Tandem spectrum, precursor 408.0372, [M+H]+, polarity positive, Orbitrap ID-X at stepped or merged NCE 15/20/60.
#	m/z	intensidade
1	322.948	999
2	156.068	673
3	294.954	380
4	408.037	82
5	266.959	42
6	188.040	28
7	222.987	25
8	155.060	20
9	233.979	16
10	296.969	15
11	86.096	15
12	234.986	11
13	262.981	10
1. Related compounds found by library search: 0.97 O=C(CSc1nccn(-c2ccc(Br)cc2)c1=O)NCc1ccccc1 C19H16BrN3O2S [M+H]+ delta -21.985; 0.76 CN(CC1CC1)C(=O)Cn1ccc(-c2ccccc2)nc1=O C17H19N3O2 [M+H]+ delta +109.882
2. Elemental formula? C17H18BrN3O2S
3. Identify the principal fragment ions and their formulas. 322.948 C12H8BrN2O2S+, 294.954 C11H8BrN2OS+, 266.959 C10H8BrN2S+
4. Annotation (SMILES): O=C(CSc1nccn(-c2ccc(Br)cc2)c1=O)NC1CCCC1
